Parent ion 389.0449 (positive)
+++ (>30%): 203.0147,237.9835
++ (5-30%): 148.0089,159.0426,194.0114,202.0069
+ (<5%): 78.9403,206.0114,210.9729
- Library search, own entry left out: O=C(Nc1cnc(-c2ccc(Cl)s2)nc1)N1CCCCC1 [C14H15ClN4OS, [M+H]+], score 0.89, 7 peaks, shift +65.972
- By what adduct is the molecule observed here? [M+H]+
- MONOISOTOPIC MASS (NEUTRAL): 388.0372
- Formula: C15H12ClF3N4OS
- Determine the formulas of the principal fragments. 237.9835 C9H5ClN3OS+; 202.0069 C9H4N3OS+
- What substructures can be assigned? urea; piperidine; pyrrolidine; thiophene; pyrimidine; trifluoromethyl; aryl chloride
- Annotation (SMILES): O=C(Nc1cnc(-c2ccc(Cl)s2)nc1)N1CC2CC2(C(F)(F)F)C1
- Instrument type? Orbitrap ID-X
- Energy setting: 60% (normalized)
